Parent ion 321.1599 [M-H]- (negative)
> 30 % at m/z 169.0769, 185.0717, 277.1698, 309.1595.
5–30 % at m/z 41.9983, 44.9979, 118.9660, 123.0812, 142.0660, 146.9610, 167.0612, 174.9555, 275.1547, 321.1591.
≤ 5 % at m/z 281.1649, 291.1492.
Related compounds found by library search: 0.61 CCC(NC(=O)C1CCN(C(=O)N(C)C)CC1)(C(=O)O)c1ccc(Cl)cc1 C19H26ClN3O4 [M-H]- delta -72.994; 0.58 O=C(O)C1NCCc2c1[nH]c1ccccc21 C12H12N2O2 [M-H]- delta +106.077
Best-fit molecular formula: C20H22N2O2
Which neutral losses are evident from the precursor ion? CO2 (carbon dioxide) to 277.1698
Record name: Apovincaminic acid
Resolved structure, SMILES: C12c3c4c5ccccc5n3C(C(=O)O)=CC1(CC)CCCN2CC4
Which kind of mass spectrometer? Orbitrap ID-X, MSn scans merged into one pseudo-MS2
CE: stepped or merged NCE 20/30/40/60
